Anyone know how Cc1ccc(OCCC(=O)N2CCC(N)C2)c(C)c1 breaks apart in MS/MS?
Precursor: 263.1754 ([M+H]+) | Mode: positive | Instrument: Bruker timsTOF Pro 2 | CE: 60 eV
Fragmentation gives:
strong (>30%): 105.070 77.039 79.055 103.055
medium (5-30%): 85.040 95.061 70.066 91.055
weak (<5%): 87.092 135.081 141.103 82.053
